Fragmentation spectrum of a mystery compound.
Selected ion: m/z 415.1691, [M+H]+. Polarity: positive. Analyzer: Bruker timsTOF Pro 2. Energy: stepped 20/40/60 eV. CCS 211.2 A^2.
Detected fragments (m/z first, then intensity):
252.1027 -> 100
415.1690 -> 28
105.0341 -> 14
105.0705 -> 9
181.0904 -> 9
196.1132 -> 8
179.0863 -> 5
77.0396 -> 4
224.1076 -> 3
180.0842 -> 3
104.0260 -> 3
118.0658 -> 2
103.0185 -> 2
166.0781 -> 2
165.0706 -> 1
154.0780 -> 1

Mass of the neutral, [M+H]+ basis: 415.1691 - 1.0073 = 414.1618 Da
Taking C22H26N2O4S from the 155 candidates at 10 ppm (+1.2 ppm error, RDBE 11).
So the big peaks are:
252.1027 C16H14NO2+, loss of C6H13NO2S
196.1132 C14H14N+, loss of C8H13NO4S
105.0705 C8H9+, loss of C14H18N2O4S
105.0341 C7H5O+, loss of C15H22N2O3S; benzoyl
77.0396 C6H5+, loss of C16H22N2O4S; phenyl
Cleaved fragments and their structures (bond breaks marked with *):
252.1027 *C(=O)c1ccc(C(=O)NCc2cccc(C)c2)cc1
105.0705 *Cc1cccc(C)c1
Taken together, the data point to C1CCC(S(C)(=O)=O)CN1C(=O)c1ccc(C(=O)NCc2cccc(C)c2)cc1 (C22H26N2O4S).
